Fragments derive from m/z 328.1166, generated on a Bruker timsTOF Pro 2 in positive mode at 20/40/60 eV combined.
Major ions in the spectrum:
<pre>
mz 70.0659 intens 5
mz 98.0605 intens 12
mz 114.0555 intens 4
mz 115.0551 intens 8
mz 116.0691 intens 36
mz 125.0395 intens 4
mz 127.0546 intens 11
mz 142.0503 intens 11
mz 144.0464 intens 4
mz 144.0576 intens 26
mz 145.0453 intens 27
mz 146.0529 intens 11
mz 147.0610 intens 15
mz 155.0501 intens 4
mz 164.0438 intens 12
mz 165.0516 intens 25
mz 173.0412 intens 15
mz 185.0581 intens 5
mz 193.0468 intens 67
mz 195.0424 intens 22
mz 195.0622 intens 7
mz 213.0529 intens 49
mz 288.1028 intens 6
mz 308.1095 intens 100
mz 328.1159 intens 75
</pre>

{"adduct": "[M+H]+", "formula": "C16H16F3NO3", "smiles": "O=C(O)C1CCN(C(=O)C2CC2c2ccccc2C(F)(F)F)C1", "name": "1-{2-[2-(trifluoromethyl)phenyl]cyclopropanecarbonyl}pyrrolidine-3-carboxylic acid"}
